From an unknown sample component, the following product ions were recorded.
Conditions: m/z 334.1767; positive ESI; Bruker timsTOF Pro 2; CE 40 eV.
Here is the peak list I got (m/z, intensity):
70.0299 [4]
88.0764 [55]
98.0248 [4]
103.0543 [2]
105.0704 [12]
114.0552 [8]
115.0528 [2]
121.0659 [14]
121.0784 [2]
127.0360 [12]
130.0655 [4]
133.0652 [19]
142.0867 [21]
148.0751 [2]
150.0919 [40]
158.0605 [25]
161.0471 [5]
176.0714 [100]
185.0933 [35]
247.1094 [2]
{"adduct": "[M+H]+", "formula": "C17H23N3O4", "smiles": "O=C(CCNC(=O)N1CCc2ccc(O)cc2C1)N1CCOCC1"}
